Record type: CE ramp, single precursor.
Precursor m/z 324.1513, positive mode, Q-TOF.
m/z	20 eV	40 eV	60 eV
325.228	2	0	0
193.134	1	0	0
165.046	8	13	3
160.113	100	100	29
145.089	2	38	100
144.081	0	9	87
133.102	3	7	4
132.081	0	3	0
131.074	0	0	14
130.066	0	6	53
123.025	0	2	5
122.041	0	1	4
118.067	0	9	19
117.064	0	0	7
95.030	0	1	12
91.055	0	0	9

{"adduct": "[M+H]+", "fragments": "165.046 C8H6FN2O+; 145.089 C10H11N+; 95.030 C6H4F+", "formula": "C19H18FN3O", "smiles": "Fc1ccc(-c2nnc(CNc3cccc4c3CCCC4)o2)cc1"}
